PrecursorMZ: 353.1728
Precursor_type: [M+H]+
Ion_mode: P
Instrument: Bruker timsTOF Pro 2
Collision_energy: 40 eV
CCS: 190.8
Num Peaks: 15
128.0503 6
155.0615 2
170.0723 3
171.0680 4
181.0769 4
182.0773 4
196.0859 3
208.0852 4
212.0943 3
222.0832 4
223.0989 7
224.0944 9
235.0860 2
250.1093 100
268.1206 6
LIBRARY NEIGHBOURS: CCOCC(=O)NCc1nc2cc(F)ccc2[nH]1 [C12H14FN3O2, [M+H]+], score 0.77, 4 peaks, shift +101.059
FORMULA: C18H20N6O2
FRAGMENTS: 268.1206 C14H14N5O+; 250.1093 C14H12N5+; 224.0944 C12H10N5+; 223.0989 C13H11N4+; 212.0943 C11H10N5+
SMILES: CC(C)NC(=O)OC1CN(c2cc(-c3ccccc3)nc3ncnn23)C1
